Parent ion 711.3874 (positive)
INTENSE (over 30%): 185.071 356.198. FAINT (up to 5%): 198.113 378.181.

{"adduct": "[2M+H]+", "formula": "C20H25N3O3", "precursor_ion": "C40H51N6O6+", "fragments": "356.198 C20H26N3O3+; 185.071 C11H9N2O+", "smiles": "Cn1cc(C(=O)N2CCOCC3(CCOCC3)C2)c(-c2ccccc2)n1", "instrument": "Bruker timsTOF Pro 2", "collision_energy": "20/40/60 eV combined", "ccs": "257.6"}
